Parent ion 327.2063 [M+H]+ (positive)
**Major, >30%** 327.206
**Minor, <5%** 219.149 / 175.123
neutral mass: 326.1994
candidate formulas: C20H26N2O2 (-1.2 ppm), C15H27ClN6 (+1.4 ppm), C12H28ClFN6O (-2.1 ppm), C13H26N8S (-3.3 ppm), C14H32Cl2N4 (-4.2 ppm); 14 CHNOPSFCl formulas within 5 ppm
formula: C20H26N2O2
precursor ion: C20H27N2O2+
rdbe: 9
smiles: Cc1ccc(OCC(O)CN2CCN(c3ccccc3)CC2)cc1
instrument: Orbitrap ID-X
collision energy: 20% (normalized)
